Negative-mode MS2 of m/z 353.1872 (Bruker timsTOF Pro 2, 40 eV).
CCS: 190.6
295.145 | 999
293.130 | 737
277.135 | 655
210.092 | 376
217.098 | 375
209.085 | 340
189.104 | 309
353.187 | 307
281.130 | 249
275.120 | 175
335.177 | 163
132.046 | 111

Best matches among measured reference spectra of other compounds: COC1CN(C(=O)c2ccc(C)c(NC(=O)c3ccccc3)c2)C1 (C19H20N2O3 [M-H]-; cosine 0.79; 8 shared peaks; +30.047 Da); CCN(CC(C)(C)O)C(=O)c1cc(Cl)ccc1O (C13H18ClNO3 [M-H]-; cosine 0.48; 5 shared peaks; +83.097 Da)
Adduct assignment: [M-H]-
Neutral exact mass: 354.1943
What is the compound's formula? C21H26N2O3
Substructures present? amide; alcohol; benzene ring
Annotation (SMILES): c1ccccc1C(=O)Nc1cc(C(=O)N(CC)CC(C)(C)O)ccc1C
